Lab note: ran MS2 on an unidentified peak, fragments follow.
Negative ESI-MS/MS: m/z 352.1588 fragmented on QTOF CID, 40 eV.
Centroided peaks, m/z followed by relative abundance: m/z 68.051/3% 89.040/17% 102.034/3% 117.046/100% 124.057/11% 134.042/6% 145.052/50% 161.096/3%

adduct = [M-H]-
formula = C19H20FN5O
smiles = Cc1ccc(F)cc1NC(=O)C(C(C)C)n1nnc(-c2ccccc2)n1
